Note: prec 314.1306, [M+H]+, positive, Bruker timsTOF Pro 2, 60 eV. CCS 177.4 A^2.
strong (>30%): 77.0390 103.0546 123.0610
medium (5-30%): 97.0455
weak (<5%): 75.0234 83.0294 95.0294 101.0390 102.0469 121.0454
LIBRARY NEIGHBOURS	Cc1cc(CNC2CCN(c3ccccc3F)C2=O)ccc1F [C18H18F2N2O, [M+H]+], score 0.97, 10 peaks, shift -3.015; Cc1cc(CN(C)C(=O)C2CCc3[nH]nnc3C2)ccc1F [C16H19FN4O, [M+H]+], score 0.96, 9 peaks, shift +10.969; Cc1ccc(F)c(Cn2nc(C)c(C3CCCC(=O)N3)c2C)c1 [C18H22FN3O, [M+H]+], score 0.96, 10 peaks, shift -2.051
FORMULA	C17H16FN3O2
FRAGMENTS	123.0610 C8H8F+, 103.0546 C8H7+, 101.0390 C8H5+, 97.0455 C6H6F+, 77.0390 C6H5+
NAME	N-[(4-fluoro-3-methylphenyl)methyl]-5-(4-methoxyphenyl)-1,3,4-oxadiazol-2-amine
SMILES	COc1ccc(-c2nnc(NCc3ccc(F)c(C)c3)o2)cc1
